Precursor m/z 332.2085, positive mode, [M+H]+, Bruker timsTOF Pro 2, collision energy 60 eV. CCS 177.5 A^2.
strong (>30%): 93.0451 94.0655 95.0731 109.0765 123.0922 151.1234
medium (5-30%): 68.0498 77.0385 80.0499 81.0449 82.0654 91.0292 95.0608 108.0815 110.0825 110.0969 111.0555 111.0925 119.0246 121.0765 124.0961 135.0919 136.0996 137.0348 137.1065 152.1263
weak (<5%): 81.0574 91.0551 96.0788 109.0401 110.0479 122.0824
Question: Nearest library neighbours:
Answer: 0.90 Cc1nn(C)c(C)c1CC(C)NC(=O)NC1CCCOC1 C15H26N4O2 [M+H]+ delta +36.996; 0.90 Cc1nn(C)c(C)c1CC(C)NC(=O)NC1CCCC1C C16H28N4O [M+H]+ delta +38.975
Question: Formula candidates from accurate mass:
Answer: C17H25N5O2 (+1.2 ppm), C14H29ClF3N3 (+3.1 ppm), C11H27F2N5O4 (-5.7 ppm); 17 CHNOPSFCl formulas within 10 ppm
Question: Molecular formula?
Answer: C17H25N5O2
Question: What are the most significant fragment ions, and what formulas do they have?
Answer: 151.1234 C9H15N2+; 123.0922 C7H11N2+; 111.0925 C6H11N2+; 111.0555 C5H7N2O+; 109.0765 C6H9N2+; 95.0731 C6H9N+; 94.0655 C6H8N+; 93.0451 C5H5N2+
Question: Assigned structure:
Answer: CCOc1ncccc1NC(=O)NC(C)Cc1c(C)nn(C)c1C
